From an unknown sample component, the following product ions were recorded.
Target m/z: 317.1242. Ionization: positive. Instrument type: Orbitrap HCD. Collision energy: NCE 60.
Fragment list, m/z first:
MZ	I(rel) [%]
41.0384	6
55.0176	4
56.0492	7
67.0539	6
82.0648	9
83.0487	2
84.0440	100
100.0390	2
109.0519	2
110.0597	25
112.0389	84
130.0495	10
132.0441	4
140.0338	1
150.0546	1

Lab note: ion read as [M+H]+, so M = 317.1242 - 1.0073 = 316.1169 Da.
We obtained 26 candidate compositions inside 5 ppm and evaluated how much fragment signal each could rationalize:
C15H16N4O4 -0.7 ppm, 100%
C9H17N8O3P +2.5 ppm, 100%
C12H17FN4O5 -4.3 ppm, 100%
Parsimony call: C15H16N4O4 (-0.7 ppm, RDBE 10) beats C9H17N8O3P, which covers the fragments equally but needs more heteroatom kinds.
Candidate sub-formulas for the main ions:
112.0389 C5H6NO2+, loss of C10H11N3O2
110.0597 C6H8NO+, loss of C9H9N3O3
84.0440 C4H6NO+, loss of C11H11N3O3
82.0648 C5H8N+, loss of C10H9N3O4
56.0492 C3H6N+, loss of C12H11N3O4
Fragments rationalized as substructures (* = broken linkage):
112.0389 *CN1C(=O)CCC1=O
110.0597 *NCC(*)c1ccco1
Pretty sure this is O=C(CN1C(=O)CCC1=O)NCC(c1ccco1)n1cccn1 - formula checks out as C15H16N4O4.
A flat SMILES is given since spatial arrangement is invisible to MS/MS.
